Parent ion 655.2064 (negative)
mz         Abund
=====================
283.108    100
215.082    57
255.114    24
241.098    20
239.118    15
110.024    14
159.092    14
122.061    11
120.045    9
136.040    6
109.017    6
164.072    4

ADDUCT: [2M-H]-
FORMULA: C17H16N2O5
SMILES: CC1CC(NC(=O)c2ccc(C(=O)O)o2)C(=O)N1c1ccccc1
INSTRUMENT: Bruker timsTOF Pro 2
COLLISION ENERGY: 60 eV
CCS: 258.7
